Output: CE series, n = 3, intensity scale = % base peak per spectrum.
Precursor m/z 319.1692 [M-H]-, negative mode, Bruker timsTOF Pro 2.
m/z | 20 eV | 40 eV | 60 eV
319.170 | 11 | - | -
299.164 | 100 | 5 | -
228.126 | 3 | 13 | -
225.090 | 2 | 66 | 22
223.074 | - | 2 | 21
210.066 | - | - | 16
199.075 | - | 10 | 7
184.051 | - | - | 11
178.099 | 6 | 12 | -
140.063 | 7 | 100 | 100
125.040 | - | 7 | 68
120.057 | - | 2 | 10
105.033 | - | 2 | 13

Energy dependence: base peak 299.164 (C15H19N6O-) at low CE -> 140.063 (C6H7FN3-) at high CE.
{"fragments": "299.164 C15H19N6O-, 223.074 C11H7N6-, 178.099 C9H12N3O-, 140.063 C6H7FN3-, 120.057 C6H6N3-", "formula": "C15H21FN6O", "smiles": "CCc1ncnc(N2CCCCC2c2nc(COC)n[nH]2)c1F"}
